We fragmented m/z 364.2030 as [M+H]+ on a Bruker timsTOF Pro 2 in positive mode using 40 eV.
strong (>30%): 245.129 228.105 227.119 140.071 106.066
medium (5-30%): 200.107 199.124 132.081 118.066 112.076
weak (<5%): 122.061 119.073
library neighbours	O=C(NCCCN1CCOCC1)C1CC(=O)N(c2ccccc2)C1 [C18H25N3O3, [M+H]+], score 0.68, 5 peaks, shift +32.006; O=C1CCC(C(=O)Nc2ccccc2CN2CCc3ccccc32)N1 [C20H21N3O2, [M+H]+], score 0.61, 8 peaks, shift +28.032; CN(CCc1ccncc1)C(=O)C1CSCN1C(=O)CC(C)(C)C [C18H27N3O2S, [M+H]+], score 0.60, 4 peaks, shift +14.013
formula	C22H25N3O2
fragments	245.129 C14H17N2O2+, 228.105 C14H14NO2+, 227.119 C14H15N2O+, 200.107 C13H14NO+, 199.124 C13H15N2+, 140.071 C7H10NO2+, 112.076 C6H10NO+, 106.066 C7H8N+
smiles	CC1CC(C(=O)Nc2ccccc2CN2CCc3ccccc32)CC(=O)N1
